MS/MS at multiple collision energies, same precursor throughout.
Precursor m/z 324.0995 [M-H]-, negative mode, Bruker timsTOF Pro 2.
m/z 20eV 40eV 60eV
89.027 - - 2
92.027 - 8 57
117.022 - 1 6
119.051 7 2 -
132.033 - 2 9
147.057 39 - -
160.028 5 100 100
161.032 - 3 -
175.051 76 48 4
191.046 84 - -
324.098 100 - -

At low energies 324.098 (C17H14N3O4-) dominates the spectrum; 160.028 (C8H4N2O2-) does so at high energies.
1. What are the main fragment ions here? 175.051 C9H7N2O2-; 160.028 C8H4N2O2-; 147.057 C8H7N2O-
2. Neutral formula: C17H15N3O4
3. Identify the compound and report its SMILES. COc1ccc(-c2nonc2NC(=O)c2cccc(OC)c2)cc1
